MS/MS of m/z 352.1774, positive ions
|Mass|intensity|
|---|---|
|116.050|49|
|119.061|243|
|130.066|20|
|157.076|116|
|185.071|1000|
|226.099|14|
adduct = [M+H]+
formula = C19H21N5O2
precursor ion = C19H22N5O2+
fragments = 185.071 C11H9N2O+; 157.076 C10H9N2+; 119.061 C7H7N2+; 116.050 C8H6N+
groups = amide; methoxy; benzene ring; pyrrolidine; imidazole; pyrazole
smiles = COC1CC(c2ncc[nH]2)N(C(=O)c2ccc(-n3ccc(C)n3)cc2)C1
instrument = Bruker timsTOF Pro 2
collision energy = 40 eV
ccs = 191.7
